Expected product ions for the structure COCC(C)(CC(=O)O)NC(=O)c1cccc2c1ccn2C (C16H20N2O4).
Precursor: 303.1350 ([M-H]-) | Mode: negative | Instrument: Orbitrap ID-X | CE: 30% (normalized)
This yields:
MZ: [303.1344, 271.1082, 227.1184, 173.0713, 59.0133, 41.9981]
abundance: [117, 41, 65, 1000, 46, 254]
assignment: ["C16H19N2O4-", "C15H15N2O3-", "C14H15N2O-", "C10H9N2O-", "C2H3O2-", "CNO-"]
